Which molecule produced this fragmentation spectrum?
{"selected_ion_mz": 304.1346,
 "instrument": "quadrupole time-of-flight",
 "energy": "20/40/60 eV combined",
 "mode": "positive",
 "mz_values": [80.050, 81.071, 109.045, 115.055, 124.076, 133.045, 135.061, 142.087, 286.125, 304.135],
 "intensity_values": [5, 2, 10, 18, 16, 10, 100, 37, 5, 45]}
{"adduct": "[M+H]+", "formula": "C17H18FNO3", "smiles": "O=C(O)C1CC2CCC1N2C(=O)C1CCc2cc(F)ccc21"}
